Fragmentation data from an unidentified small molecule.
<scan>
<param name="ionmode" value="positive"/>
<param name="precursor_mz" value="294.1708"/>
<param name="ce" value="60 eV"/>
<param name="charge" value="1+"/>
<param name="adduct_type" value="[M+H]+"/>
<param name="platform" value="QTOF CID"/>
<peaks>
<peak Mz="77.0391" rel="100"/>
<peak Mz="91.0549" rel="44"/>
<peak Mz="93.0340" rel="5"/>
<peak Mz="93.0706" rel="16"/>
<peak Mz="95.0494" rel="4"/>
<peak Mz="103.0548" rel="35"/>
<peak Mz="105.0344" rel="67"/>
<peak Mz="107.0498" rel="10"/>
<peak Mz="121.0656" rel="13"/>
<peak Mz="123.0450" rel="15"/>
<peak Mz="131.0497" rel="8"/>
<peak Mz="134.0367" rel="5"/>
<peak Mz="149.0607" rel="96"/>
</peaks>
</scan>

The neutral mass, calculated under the [M+H]+ assumption, is 294.1708 - 1.0073 = 293.1635 Da.
15 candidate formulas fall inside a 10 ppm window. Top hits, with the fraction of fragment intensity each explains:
C17H19N5 -1.8 ppm, 47%
C16H23NO4 +2.8 ppm, 100%
C14H20FN5O -5.7 ppm, 72%
C16H24ClN3 -8.0 ppm, 69%
C16H23NO4 accounts for m/z 149.0607 as C9H9O2+, something the runner-up C14H20FN5O cannot do.
Best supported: C16H23NO4, mass error +2.8 ppm, RDBE 6.
Sub-formulas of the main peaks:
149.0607 C9H9O2+, loss of C7H15NO2
123.0450 C7H7O2+, loss of C9H17NO2
105.0344 C7H5O+, loss of C9H19NO3
103.0548 C8H7+, loss of C8H17NO4
93.0706 C7H9+, loss of C9H15NO4
91.0549 C7H7+, loss of C9H17NO4; benzyl/tropylium
77.0391 C6H5+, loss of C10H19NO4; phenyl
The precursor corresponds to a C16H23NO4 species with structure COCC1CC(OC)CN1Cc1cccc2c1OCCO2.
